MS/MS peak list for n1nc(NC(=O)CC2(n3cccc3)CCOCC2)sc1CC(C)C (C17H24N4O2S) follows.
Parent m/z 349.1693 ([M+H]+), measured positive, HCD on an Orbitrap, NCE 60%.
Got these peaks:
68.049;118
75.001;113
84.081;119
94.029;93
116.053;72
120.081;87
141.048;159
142.007;45
150.091;101
158.075;410
184.054;1000
192.102;64
